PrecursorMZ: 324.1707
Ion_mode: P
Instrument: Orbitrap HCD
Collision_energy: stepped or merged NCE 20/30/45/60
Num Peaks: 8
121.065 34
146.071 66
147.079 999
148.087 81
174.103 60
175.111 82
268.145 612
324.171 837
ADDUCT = [M+H]+
NEUTRAL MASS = 323.1634
PRECURSOR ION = C19H22N3O2+
FRAGMENTS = 268.145 C16H18N3O+, 174.103 C10H12N3+, 148.087 C8H10N3+, 147.079 C8H9N3+, 146.071 C8H8N3+, 121.065 C8H9O+
FORMULA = C19H21N3O2
RDBE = 11
GROUPS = benzene ring; imidazole
SMILES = CCC(=O)N=c1n(C)c2ccccc2n1CCOc1ccccc1
